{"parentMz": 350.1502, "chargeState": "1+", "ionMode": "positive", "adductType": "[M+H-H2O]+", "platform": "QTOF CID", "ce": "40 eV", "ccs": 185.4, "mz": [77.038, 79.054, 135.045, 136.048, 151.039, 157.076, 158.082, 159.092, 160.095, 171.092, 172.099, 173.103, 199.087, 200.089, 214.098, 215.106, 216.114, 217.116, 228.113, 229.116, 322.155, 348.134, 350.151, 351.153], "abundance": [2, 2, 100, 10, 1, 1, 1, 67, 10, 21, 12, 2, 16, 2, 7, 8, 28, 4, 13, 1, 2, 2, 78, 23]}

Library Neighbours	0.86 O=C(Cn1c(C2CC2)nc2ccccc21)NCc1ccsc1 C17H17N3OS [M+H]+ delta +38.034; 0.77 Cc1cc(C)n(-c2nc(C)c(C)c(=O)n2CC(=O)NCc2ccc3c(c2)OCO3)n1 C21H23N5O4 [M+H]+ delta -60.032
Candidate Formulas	C20H21N3O4 (+0.8 ppm), C17H22FN3O5 (-2.3 ppm), C14H22N7O3P (+3.6 ppm), C21H22FN3S (+4.5 ppm), C16H27ClFNO5 (-7.3 ppm); 75 CHNOPSFCl formulas within 10 ppm
Formula	C20H21N3O4
Smiles	O=C(CNc1ccccc1N1CCCC1=O)NCc1ccc2c(c1)OCO2
